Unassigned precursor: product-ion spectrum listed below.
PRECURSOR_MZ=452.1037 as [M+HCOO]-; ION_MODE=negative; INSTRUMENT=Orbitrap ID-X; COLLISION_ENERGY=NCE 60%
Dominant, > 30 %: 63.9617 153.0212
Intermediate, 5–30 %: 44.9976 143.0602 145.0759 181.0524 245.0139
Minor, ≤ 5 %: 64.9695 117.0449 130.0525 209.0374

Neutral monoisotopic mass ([M+HCOO]-): 452.1037 - 44.9982 = 407.1055 Da
88 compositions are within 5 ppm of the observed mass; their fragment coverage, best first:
C12H19ClFN9O2S 0.0 ppm, 100%
C11H19FN9O3PS +0.4 ppm, 100%
C20H17N5O3S +0.7 ppm, 100%
C14H23Cl2N7OS -1.7 ppm, 100%
C19H22ClN3O3S -3.8 ppm, 100%
NOTE: C19H22ClN3O3S and C20H17N5O3S tie on coverage -> reporting C19H22ClN3O3S (-3.8 ppm, RDBE 10)
Diagnostic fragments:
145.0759 C9H9N2-, loss of C11H14ClNO5S
143.0602 C9H7N2-, loss of C11H16ClNO5S
63.9617 O2S-, loss of C20H23ClN3O3
Result: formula C19H22ClN3O3S, SMILES O=C(NCCCc1ccccc1)Nc1ccc(Cl)c(N2CCCS2(=O)=O)c1
